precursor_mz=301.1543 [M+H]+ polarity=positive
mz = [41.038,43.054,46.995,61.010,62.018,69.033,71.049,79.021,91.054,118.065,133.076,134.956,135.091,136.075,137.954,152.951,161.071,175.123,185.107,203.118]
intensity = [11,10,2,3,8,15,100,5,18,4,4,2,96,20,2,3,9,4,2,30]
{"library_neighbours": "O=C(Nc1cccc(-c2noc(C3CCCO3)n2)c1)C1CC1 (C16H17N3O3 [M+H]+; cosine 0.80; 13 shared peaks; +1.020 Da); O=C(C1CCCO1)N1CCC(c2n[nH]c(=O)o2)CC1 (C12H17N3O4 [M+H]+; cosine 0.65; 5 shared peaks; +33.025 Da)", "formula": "C17H20N2O3", "fragments": "203.118 C12H15N2O+; 135.091 C8H11N2+; 71.049 C4H7O+", "groups": "amide, benzene ring", "smiles": "O=C(Nc1ccc2c(c1)N(C(=O)C1CCCO1)CC2)C1CC1", "instrument": "Orbitrap ID-X", "collision_energy": "NCE 60"}
